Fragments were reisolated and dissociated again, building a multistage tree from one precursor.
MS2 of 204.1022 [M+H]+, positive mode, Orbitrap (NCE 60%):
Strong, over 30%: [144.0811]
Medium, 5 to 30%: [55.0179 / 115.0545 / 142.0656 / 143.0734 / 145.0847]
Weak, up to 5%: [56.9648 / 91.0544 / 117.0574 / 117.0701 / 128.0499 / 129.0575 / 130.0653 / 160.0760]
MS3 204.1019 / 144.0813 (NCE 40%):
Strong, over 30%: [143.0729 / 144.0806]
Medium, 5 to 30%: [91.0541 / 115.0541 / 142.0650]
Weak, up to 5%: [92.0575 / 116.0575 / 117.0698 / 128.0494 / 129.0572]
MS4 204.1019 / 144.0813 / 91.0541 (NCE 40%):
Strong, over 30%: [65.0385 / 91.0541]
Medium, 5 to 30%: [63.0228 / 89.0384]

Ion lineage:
C12H14NO2+, minus C2H4O2 gives C10H10N+, minus C3H3N gives C7H7+
1. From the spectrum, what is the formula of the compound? C12H13NO2
2. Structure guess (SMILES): Cc1ccc2c(CCC(=O)O)c[nH]c2c1
